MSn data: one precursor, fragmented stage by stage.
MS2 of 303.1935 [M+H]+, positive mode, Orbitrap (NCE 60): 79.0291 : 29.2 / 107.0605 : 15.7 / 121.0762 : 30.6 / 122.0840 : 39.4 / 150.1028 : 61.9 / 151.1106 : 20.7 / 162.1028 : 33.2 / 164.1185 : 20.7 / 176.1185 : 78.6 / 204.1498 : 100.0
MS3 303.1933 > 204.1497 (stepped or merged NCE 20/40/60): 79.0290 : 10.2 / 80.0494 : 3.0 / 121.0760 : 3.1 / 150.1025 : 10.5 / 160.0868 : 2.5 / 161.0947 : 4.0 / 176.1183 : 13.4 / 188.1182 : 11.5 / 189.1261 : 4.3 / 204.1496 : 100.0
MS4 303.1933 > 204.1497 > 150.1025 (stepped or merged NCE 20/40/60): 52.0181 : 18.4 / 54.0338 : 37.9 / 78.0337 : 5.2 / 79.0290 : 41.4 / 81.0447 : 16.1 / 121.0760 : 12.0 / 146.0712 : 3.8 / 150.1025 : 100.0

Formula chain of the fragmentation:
C15H23N6O+ -(C3H5N3O)-> C12H18N3+ -(C4H6)-> C8H12N3+
What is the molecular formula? C15H22N6O. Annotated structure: CC(C)c1nccc(N2CCCC(n3cc(CO)nn3)C2)n1.
